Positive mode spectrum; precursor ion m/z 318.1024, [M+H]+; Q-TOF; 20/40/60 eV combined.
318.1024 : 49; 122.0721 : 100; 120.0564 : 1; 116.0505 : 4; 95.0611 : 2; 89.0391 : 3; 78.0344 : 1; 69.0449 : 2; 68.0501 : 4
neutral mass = 317.0946
candidate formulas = C14H15N5O2S (+1.5 ppm), C10H20FNO7S (+2.1 ppm), C12H22Cl2FNO3 (-3.0 ppm), C13H19NO6S (+5.7 ppm), C10H21ClFN3O3S (-7.9 ppm); 55 CHNOPSFCl formulas within 10 ppm
formula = C14H15N5O2S
rdbe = 10
smiles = Cc1ccc(C#N)cc1S(=O)(=O)NC1CCCn2ncnc21
